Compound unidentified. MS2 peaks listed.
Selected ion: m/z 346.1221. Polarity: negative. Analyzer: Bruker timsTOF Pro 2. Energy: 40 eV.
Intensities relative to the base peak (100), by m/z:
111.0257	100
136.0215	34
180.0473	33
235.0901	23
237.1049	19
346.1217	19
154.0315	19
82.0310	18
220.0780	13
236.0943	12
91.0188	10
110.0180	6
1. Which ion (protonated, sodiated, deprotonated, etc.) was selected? [M-H]-
2. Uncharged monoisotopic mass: 347.1281
3. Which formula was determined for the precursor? C17H17FN3O4-
4. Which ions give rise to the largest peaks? 237.1049 C12H14FN2O2-; 235.0901 C12H12FN2O2-; 220.0780 C12H11FNO2-; 180.0473 C9H7FNO2-; 154.0315 C7H5FNO2-; 136.0215 C7H3FNO-; 111.0257 C6H4FO-; 91.0188 C6H3O-
5. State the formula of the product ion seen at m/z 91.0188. C6H3O-
6. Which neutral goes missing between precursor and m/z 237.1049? C5H3NO2
7. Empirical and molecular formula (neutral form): C17H18FN3O4
8. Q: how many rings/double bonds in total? 10
9. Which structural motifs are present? amide, phenol, benzene ring, piperidine, aryl fluoride
10. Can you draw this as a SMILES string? Cc1cc(C(=O)N2CCCC(NC(=O)c3cccc(F)c3O)C2)on1
